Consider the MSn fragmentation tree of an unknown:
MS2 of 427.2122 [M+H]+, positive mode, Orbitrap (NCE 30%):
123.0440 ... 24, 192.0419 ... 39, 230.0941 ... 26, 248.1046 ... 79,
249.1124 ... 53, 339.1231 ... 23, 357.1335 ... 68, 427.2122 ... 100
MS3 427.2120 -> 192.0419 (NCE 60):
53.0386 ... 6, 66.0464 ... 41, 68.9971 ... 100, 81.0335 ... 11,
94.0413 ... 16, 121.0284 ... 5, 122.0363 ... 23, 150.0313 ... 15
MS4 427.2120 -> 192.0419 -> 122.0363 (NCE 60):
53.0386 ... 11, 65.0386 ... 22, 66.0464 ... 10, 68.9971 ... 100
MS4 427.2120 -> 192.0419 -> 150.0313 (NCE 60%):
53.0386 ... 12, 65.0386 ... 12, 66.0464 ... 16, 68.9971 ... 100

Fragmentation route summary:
C25H31O6+ -(C15H23O2)-> C10H8O4+ -(C3H2O2)-> C7H6O2+
C25H31O6+ -(C15H23O2)-> C10H8O4+ -(C2H2O)-> C8H6O3+
{"formula": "C25H30O6", "smiles": "CCCCCc1cc2cc(O)cc(Oc3c(O)cc(O)cc3CCCCC)c2c(=O)o1", "name": "8-(2,4-dihydroxy-6-pentylphenoxy)-6-hydroxy-3-pentyl-1H-isochromen-1-one"}
